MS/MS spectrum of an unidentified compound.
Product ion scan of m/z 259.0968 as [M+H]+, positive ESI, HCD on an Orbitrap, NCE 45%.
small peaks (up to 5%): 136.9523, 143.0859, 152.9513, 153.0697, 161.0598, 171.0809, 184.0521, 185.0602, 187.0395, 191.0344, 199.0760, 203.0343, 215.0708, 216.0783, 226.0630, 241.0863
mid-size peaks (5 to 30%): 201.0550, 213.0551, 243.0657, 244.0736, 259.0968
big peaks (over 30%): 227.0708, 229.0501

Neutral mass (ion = [M+H]+): 259.0968 - 1.0073 = 258.0895 Da.
Candidates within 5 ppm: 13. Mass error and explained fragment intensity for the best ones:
C7H16ClFN4O3 +0.1 ppm, 95%
C6H16FN4O4P +0.8 ppm, 98%
C15H14O4 +1.2 ppm, 98%
C13H16F2OS +2.1 ppm, 92%
C10H15ClN4O2 +4.5 ppm, 11%
Parsimony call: C15H14O4 (+1.2 ppm, RDBE 9) beats C6H16FN4O4P, which covers the fragments equally but needs more heteroatom kinds.
Going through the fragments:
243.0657 C14H11O4+, loss of CH4
229.0501 C13H9O4+, loss of C2H6
227.0708 C14H11O3+, loss of methanol (CH4O)
213.0551 C13H9O3+, loss of C2H6O
201.0550 C12H9O3+, loss of C3H6O
Assigned: Xanthoxyletin / C15H14O4 / COc1c2c(cc3oc(=O)ccc13)OC(C)(C)C=C2
Ontology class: Phenylpropanoids and polyketides > Coumarins and derivatives > Pyranocoumarins
